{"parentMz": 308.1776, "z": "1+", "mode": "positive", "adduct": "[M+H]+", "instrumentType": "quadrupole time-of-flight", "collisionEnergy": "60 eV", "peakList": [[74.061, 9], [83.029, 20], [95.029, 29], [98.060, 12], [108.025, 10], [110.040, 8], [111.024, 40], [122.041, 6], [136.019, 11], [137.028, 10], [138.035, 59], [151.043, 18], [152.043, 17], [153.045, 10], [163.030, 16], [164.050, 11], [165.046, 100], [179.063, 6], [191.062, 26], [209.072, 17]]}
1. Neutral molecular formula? C16H22FN3O2
2. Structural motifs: tertiary amine, aniline nitrogen, benzene ring, morpholine, aryl fluoride
3. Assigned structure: CC(C)CN1CCOC(CNc2nc3cc(F)ccc3o2)C1
